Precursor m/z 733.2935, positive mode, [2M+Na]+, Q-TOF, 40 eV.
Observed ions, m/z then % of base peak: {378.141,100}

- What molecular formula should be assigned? C17H20F3N3O2
